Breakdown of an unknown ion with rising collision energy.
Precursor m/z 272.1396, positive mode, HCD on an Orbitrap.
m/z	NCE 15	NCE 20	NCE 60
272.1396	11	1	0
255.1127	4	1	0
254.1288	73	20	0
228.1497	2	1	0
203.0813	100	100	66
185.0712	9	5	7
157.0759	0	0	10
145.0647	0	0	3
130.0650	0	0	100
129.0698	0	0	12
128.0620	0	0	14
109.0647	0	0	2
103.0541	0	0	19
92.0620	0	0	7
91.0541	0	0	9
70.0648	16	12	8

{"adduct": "[M+H]+", "fragments": "254.1288 C15H16N3O+, 70.0648 C4H8N+", "formula": "C15H17N3O2", "smiles": "Cc1ccc(-c2cc(C(=O)NC3(CO)CC3)[nH]n2)cc1"}
